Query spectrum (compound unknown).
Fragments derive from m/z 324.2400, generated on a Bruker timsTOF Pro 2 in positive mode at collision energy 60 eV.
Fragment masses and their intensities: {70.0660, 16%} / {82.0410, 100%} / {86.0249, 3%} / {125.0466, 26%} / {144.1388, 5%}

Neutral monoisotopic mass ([M+H]+): 324.2400 - 1.0073 = 323.2327 Da
Exam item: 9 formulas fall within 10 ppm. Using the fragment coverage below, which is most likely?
C13H30FN5O3 -1.7 ppm, 98%
C16H29N5O2 +1.9 ppm, 100%
C14H34N3O3P -3.3 ppm, 98%
C11H30ClN9 +4.5 ppm, 31%
C14H28F3N5 +9.4 ppm, 31%
Formula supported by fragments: C16H29N5O2, +1.9 ppm, RDBE 5.
Fragment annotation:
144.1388 C8H18NO+, loss of C8H12N4O
125.0466 C4H5N4O+, loss of C12H25NO
82.0410 C3H4N3+, loss of C13H26N2O2
70.0660 C4H8N+, loss of C12H22N4O2; pyrrolinium (proline/pyrrolidine immonium)
Possible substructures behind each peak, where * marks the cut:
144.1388 *N1CCC(OCC(C)C)C1
125.0466 *C(=O)NCc1ncnn1*
82.0410 *Cc1ncnn1*
70.0660 *C1CCN(*)C1
These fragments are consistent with N-[(1-tert-butyl-1H-1,2,4-triazol-5-yl)methyl]-3-(2-methylpropoxy)pyrrolidine-1-carboxamide, C16H29N5O2 (CC(C)COC1CCN(C(=O)NCc2ncnn2C(C)(C)C)C1).
